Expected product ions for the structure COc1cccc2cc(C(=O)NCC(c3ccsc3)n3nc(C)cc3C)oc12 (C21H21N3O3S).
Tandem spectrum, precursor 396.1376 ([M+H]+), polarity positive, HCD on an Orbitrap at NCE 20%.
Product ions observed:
| Product m/z | rel. int. | Annotation |
| :-: | :-: | :-: |
| 97.076 | 37 | C5H9N2+ |
| 110.990 | 58 |  |
| 152.016 | 46 | C7H6NOS+ |
| 175.039 | 140 | C10H7O3+ |
| 283.043 | 48 | C16H11O3S+ |
| 300.069 | 999 | C16H14NO3S+ |
| 396.138 | 64 | C21H22N3O3S+ |
